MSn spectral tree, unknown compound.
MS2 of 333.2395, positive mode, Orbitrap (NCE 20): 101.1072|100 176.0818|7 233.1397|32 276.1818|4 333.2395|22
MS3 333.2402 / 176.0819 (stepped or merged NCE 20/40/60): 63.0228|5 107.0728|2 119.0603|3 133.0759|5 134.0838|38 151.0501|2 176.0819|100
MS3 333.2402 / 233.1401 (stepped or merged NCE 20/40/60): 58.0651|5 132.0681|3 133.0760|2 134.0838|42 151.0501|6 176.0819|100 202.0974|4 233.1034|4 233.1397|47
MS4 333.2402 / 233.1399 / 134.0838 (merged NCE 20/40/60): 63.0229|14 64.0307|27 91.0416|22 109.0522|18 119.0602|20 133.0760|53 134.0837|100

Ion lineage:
C17H29N6O+, minus C8H19N3 gives C9H10N3O+
C17H29N6O+, minus C5H12N2 gives C12H17N4O+, minus C4H7N2O gives C8H10N2+
1. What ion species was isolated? [M+H]+
2. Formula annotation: C17H28N6O
3. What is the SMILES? CN1CCN(C(=O)NCc2ccnc(N3CCN(C)CC3)c2)CC1
